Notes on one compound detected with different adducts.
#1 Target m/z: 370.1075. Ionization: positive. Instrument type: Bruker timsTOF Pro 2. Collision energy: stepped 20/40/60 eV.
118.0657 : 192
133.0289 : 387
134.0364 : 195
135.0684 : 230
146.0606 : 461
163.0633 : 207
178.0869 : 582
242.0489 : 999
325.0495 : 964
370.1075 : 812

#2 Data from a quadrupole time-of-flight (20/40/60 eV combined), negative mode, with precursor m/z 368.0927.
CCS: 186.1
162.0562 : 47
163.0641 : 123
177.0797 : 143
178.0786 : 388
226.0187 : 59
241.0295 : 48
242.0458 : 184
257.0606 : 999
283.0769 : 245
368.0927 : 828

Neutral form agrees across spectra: 369.1002 from 370.1075 as [M+H]+, 369.1000 from 368.0927 as [M-H]-.
Molecular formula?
C15H19N3O6S
Label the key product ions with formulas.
from the [M-H]- precursor, 283.0769 C12H15N2O4S-; 257.0606 C10H13N2O4S-; 226.0187 C9H8NO4S-; 177.0797 C10H11NO2-; 163.0641 C9H9NO2-
Any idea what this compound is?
2-methoxy-N,N-dimethyl-5-[(1-methyl-2,5-dioxopyrrolidin-3-yl)sulfamoyl]benzamide
Proposed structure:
COc1ccc(S(=O)(=O)NC2CC(=O)N(C)C2=O)cc1C(=O)N(C)C
